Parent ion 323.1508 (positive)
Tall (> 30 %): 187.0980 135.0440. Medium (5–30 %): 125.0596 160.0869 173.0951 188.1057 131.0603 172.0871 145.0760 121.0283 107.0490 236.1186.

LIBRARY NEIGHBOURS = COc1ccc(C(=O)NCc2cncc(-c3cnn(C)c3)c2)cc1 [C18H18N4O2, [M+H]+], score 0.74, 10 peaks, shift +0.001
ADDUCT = [M+H]+
FORMULA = C18H18N4O2
PRECURSOR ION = C18H19N4O2+
RDBE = 12
SMILES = COc1cccc(C(=O)NCc2ccnc(-c3cnn(C)c3)c2)c1
INSTRUMENT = Orbitrap ID-X
COLLISION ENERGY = NCE 60
